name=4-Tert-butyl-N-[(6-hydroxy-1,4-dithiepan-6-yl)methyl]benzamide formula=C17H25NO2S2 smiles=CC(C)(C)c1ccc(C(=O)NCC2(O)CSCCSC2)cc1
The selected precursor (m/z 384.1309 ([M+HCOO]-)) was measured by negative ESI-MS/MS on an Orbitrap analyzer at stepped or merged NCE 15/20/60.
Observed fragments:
tall (>30%)	44.9977,338.1253 [C17H24NO2S2-]
medium (5-30%)	58.9955 [C2H3S-],176.1074 [C11H14NO-],214.1231 [C14H16NO-],232.1336 [C14H18NO2-]
short (<5%)	230.1180 [C14H16NO2-],278.1219 [C15H20NO2S-]
